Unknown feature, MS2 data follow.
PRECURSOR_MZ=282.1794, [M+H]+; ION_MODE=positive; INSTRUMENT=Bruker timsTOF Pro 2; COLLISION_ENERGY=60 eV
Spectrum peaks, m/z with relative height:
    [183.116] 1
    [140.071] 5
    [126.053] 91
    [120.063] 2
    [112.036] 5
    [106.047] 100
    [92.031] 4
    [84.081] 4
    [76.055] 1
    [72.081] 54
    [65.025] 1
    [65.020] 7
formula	C12H22F3N3O
smiles	CCCC(N)C(=O)N1CCN(CC(F)(F)F)C(C)C1
